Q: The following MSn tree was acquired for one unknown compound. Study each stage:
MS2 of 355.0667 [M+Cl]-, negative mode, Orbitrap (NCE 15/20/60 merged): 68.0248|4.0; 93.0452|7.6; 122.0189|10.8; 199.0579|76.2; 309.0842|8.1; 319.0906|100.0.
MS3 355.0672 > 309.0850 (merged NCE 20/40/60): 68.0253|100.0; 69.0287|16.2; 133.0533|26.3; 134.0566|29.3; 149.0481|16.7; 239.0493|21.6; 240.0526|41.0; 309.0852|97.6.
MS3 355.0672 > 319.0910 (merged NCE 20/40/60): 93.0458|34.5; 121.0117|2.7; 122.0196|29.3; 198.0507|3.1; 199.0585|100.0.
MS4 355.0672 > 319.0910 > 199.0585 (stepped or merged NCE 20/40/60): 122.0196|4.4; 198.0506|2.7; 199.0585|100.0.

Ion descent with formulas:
C19H16ClN2OS- -(ClH)-> C19H15N2OS- -(C6H4N2O)-> C13H11S-
Question: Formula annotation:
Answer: C19H16N2OS
Question: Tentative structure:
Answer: O=C(Nc1ccncc1)C(Sc1ccccc1)c1ccccc1
